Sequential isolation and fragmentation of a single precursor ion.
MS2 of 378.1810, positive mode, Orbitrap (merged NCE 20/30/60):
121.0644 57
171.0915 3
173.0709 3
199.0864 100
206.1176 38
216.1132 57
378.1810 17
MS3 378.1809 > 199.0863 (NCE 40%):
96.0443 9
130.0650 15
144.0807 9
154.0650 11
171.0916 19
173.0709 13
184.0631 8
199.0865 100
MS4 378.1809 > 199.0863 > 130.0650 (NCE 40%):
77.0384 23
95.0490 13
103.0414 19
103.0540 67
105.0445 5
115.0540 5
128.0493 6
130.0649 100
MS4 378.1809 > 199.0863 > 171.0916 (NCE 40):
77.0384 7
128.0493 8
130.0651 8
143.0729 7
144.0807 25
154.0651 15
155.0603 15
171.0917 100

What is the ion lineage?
C22H24N3O3+ -(C10H13NO2)-> C12H11N2O+ -(C3H3NO)-> C9H8N+
C22H24N3O3+ -(C10H13NO2)-> C12H11N2O+ -(CO)-> C11H11N2+
1. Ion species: [M+H]+
2. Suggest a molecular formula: C22H23N3O3
3. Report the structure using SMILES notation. c1ccccc1-c1ccc(=O)n(CCNC(=O)CCc2ccc(OC)cc2)n1
